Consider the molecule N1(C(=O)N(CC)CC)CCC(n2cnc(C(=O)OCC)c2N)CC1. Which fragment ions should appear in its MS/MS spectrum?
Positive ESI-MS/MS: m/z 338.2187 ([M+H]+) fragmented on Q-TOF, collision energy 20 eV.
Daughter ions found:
- high: 292.1774 [C14H22N5O2+]	338.2193 [C16H28N5O3+]	183.1499 [C10H19N2O+]
- mid: 100.0763 [C5H10NO+]	110.0607 [C6H8NO+]
Ion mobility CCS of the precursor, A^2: 183.7
